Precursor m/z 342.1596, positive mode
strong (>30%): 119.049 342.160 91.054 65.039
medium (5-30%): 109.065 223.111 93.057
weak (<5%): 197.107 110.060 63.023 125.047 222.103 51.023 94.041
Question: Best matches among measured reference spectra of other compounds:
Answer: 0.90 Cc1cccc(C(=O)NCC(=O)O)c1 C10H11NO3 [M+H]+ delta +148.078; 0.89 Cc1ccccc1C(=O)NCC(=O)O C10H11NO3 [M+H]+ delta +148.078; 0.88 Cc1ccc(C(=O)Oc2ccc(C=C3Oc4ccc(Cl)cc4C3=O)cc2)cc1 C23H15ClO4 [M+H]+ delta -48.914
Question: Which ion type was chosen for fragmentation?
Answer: [M+H]+
Question: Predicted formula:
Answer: C22H19N3O
Question: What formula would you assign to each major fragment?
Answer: 119.049 C8H7O+, 93.057 C6H7N+, 91.054 C7H7+
Question: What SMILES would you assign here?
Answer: c1(NC(=O)c2cccc(C)c2)c(-c2ccccc2)nc2cc(C)ccn12
Question: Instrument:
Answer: Orbitrap ID-X, MSn scans merged into one pseudo-MS2
Question: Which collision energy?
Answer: stepped or merged NCE 20/40/45/60
